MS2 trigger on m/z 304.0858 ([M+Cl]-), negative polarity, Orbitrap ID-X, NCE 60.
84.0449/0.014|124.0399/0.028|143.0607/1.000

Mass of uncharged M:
269.1164
What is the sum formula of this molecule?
C15H15N3O2
Precursor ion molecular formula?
C15H15ClN3O2-
Any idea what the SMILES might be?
O=C(CNC(=O)C1CC1)Nc1cccc2ncccc12
